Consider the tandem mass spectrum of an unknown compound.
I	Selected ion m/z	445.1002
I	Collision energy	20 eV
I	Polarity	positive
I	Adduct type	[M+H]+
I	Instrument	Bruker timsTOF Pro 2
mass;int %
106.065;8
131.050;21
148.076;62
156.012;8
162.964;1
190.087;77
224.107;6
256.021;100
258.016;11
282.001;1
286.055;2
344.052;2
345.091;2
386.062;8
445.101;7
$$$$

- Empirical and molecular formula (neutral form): C20H20N4O4S2
- Identify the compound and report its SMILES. c1(S(=O)(=O)Nc2nccs2)ccc(NC(=O)CC(NC(C)=O)c2ccccc2)cc1
